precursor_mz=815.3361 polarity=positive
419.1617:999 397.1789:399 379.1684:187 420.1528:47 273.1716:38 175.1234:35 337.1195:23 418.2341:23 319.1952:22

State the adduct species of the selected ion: [2M+Na]+. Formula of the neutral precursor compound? C19H28N2O5S. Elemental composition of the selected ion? C38H56N4NaO10S2+. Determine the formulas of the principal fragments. 379.1684 C19H27N2O4S+. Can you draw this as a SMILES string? CC(C)N(CCC(=O)O)C(=O)CCc1ccc(S(=O)(=O)N2CCCC2)cc1. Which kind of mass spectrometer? Bruker timsTOF Pro 2. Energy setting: 40 eV. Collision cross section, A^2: 268.5.
